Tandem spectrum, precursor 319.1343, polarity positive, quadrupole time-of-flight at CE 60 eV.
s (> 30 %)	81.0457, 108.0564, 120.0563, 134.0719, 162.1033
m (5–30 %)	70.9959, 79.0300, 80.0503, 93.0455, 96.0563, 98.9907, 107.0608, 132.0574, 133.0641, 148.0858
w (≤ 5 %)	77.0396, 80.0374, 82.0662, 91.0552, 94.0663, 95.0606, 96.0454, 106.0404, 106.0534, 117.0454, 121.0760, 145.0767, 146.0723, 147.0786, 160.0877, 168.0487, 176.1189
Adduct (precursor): [M+H]+. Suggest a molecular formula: C14H18N6OS. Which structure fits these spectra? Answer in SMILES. n1cccc(N2CCCC2CN(C)C(=O)c2snnc2C)n1.
